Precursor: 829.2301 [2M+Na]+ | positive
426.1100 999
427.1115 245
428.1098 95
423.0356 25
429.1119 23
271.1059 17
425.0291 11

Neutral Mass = 403.1202
Formula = C19H21N3O5S
Smiles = Cc1csc(=O)n1CC(=O)N1CC(C(=O)N2CCOCC2)Oc2ccccc21
Instrument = Bruker timsTOF Pro 2
Collision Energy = 60 eV
Ccs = 263.1
